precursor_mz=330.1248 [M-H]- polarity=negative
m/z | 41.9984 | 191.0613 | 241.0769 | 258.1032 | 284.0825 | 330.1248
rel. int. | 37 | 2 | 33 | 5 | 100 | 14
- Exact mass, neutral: 331.1321
- Candidate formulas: C20H17N3O2 (0.0 ppm), C12H18F5N3O2 (+0.5 ppm), C12H21N5O4S (+2.0 ppm), C17H18FN3O3 (-3.5 ppm); 28 CHNOPSFCl formulas within 5 ppm
- Assigned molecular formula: C20H17N3O2
- SMILES: c1ccc(NC(=O)OCC)cc1-c1nccc2c1[nH]c1ccccc12
- MS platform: Orbitrap ID-X, MSn scans merged into one pseudo-MS2
- Energy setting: NCE 20/30/40/60 merged
